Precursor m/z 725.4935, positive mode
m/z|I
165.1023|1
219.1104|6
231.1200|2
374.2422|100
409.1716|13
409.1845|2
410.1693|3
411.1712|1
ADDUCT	[2M+Na]+
FORMULA	C19H33N3O3
PRECURSOR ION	C38H66N6NaO6+
GROUPS	lactam; urea
SMILES	O=C1CCCCCN1CCCNC(=O)N1CCOCC2(CCCC2)C1
NAME	N-[3-(2-oxoazepan-1-yl)propyl]-7-oxa-10-azaspiro[4.6]undecane-10-carboxamide
INSTRUMENT	Bruker timsTOF Pro 2
COLLISION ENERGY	60 eV
CCS	267.4
